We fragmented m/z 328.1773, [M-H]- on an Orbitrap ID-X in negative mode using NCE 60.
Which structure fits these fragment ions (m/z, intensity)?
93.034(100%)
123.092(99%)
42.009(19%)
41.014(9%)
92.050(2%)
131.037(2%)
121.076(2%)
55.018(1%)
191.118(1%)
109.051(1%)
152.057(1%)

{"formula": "C17H23N5O2", "smiles": "C1(n2nnnc2CNC(=O)C(C)Oc2ccccc2)CCCCC1"}
